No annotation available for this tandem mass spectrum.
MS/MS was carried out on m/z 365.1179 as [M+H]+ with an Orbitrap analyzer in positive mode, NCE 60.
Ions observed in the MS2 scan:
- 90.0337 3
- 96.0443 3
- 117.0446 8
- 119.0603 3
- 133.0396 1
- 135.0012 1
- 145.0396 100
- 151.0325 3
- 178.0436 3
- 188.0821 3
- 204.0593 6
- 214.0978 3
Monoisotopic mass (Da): 364.1106. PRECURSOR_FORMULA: C18H17N6OS+. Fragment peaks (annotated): 204.0593 C10H10N3S+, 145.0396 C8H5N2O+, 117.0446 C7H5N2+. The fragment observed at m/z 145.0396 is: C8H5N2O+. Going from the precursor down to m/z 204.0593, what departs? C8H7N3O. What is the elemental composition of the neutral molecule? C18H16N6OS. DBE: 14. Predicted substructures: amide, aniline nitrogen, pyridine, piperazine, thiophene, imidazole, pyrimidine. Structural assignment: O=C(c1cnc2ccccn12)N1CCN(c2ncnc3ccsc23)CC1. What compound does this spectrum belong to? 1-{imidazo[1,2-a]pyridine-3-carbonyl}-4-{thieno[3,2-d]pyrimidin-4-yl}piperazine.
